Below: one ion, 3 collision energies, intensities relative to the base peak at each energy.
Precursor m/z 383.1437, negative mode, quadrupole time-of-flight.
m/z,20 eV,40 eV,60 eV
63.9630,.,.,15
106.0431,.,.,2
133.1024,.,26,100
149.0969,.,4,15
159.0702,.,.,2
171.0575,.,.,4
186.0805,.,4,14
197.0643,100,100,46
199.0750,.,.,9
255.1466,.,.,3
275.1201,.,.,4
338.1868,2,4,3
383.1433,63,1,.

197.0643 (C10H13O2S-) dominates at low energy and 133.1024 (C10H13-) at high energy.
{"adduct": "[M-H]-", "fragments": "197.0643 C10H13O2S-; 186.0805 C11H10N2O-; 133.1024 C10H13-; 63.9630 O2S-", "formula": "C21H24N2O3S", "smiles": "CCc1cc(=O)c2cc(NS(=O)(=O)c3ccc(CC(C)C)cc3)ccc2[nH]1"}
